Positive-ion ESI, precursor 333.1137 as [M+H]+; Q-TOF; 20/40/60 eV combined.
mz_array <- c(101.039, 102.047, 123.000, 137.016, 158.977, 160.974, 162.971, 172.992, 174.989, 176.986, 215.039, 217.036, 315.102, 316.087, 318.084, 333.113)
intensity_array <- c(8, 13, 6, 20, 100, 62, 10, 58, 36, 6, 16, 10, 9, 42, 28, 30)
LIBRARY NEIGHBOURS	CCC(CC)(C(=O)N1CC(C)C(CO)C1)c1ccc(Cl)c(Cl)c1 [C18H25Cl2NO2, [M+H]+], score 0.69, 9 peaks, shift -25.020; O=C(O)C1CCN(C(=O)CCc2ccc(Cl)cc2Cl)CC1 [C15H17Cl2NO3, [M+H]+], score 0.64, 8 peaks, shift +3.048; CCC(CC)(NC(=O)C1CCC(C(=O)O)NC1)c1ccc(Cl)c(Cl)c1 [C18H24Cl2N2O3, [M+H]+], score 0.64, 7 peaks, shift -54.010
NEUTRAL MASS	332.1058
FORMULA	C15H22Cl2N2O2
SMILES	CCC(CC)(C(=O)NCC(O)CN)c1ccc(Cl)c(Cl)c1
